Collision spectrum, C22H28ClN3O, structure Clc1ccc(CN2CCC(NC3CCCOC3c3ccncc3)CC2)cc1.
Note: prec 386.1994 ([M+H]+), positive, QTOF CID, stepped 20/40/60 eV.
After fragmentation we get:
peak_mz  I(rel)
89.039  0.02
125.016  1.00
162.092  0.03
180.058  0.14
206.073  0.36
208.089  0.15
386.200  0.20
CCS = 192.5
